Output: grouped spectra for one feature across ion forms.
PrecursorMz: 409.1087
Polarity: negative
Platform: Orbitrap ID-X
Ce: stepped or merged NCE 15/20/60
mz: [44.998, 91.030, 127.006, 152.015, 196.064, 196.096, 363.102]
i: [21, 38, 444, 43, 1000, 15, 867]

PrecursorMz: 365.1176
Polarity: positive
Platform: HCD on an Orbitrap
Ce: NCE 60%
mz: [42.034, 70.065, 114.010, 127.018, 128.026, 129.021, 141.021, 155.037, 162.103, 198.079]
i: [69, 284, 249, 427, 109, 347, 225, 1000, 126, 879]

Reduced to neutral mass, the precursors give 364.1105 from 409.1087 as [M+HCOO]-; 364.1103 from 365.1176 as [M+H]+.
formula: C17H18ClFN4O2
fragments: from the [M+H]+ precursor, 198.079 C9H13ClN3+; 155.037 C7H8ClN2+; 129.021 C5H6ClN2+; 114.010 C5H5ClN+; 70.065 C4H8N+
smiles: C1CN(C(=O)Nc2ccc(OC)c(F)c2)CCN1c1ccncc1Cl
